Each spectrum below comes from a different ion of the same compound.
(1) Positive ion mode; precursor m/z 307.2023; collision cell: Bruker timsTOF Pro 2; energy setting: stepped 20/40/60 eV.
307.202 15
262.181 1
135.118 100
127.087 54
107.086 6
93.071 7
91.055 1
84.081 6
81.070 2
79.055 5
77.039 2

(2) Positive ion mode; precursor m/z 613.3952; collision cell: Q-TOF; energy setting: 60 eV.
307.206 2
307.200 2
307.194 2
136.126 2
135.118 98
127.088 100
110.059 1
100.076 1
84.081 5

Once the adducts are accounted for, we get 306.1950 from 307.2023 as [M+H]+; 306.1940 from 613.3952 as [2M+H]+.
Q: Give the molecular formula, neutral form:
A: C17H26N2O3
Q: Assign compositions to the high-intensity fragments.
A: from the [2M+H]+ precursor, 135.118 C10H15+; 127.088 C6H11N2O+; 84.081 C5H10N+
Q: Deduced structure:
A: NC(=O)N1CCCC1COC(=O)C12CC3CC(CC(C3)C1)C2
Q: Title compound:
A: (1-carbamoylpyrrolidin-2-yl)methyl adamantane-1-carboxylate
